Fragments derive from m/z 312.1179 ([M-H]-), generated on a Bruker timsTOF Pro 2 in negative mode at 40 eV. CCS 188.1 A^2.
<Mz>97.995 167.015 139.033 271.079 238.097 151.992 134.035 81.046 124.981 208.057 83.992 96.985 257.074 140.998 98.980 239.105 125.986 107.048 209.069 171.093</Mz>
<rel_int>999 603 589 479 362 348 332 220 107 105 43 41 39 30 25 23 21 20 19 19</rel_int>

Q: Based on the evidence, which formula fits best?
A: C17H19N3OS
Q: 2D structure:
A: O=C(NC1CC(c2ccccc2)C1)c1cnc(NC2CC2)s1
